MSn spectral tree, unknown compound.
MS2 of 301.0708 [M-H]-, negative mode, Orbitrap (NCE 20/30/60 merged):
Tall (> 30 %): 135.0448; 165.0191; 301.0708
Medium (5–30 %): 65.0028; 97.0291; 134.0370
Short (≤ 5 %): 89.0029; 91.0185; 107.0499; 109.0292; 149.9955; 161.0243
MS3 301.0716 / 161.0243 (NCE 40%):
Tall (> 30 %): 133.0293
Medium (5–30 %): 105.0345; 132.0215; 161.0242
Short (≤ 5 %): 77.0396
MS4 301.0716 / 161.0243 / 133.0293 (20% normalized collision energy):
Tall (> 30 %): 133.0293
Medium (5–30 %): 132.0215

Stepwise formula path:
C16H13O6-, minus C7H8O3 gives C9H5O3-, minus CO gives C8H5O2-
formula	C16H14O6
np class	Shikimates and Phenylpropanoids / Flavonoids
name	Blumeatin
smiles	c12cc(OC)cc(O)c1C(=O)CC(c1cc(O)cc(O)c1)O2
reported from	Vitex agnus-castus, Dodonaea viscosa
